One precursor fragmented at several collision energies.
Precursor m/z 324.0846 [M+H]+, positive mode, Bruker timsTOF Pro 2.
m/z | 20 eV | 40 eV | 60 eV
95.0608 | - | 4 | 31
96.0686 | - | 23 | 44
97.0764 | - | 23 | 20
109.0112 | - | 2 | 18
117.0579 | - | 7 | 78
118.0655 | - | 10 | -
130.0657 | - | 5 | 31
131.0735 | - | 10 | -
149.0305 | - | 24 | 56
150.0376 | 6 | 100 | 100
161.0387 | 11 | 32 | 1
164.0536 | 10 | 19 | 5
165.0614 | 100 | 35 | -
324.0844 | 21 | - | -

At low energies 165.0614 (C9H11NS+) dominates the spectrum; 150.0376 (C8H8NS+) does so at high energies.
Q: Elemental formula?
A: C14H17N3O2S2
Q: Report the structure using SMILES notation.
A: Cc1n[nH]c(C)c1S(=O)(=O)N1c2ccccc2SCC1C
